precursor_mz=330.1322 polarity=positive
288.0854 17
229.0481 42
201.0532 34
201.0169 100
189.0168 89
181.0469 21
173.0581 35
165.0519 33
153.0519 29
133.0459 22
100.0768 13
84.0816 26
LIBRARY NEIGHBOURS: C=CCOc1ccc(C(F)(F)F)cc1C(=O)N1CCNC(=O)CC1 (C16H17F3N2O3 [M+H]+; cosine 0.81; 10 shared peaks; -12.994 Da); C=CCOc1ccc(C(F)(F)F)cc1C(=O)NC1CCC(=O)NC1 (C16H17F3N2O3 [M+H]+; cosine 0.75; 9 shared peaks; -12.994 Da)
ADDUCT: [M+H]+
NEUTRAL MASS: 329.1239
FORMULA: C16H18F3NO3
FRAGMENTS: 229.0481 C11H8F3O2+, 201.0532 C10H8F3O+, 201.0169 C9H4F3O2+, 189.0168 C8H4F3O2+, 173.0581 C9H8F3+
SMILES: c1(OCC=C)ccc(C(F)(F)F)cc1C(=O)N1CCC(O)CC1
INSTRUMENT: Bruker timsTOF Pro 2
COLLISION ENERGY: 40 eV
CCS: 172.8
